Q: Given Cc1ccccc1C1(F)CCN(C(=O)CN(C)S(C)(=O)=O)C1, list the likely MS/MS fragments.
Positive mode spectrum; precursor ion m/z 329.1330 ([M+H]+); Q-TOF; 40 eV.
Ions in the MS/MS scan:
122.028  999 = C3H8NO2S+, 160.113  508, 188.107  137 = C12H14NO+, 220.023  115, 159.104  111, 152.009  97, 192.028  96, 208.113  87 = C12H15FNO+, 187.100  82, 158.097  69 = C11H12N+, 124.023  55, 131.086  50 = C10H11+, 143.085  45 = C11H11+, 129.070  29 = C10H9+, 275.065  24, 145.088  20.
Collision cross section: 175.1
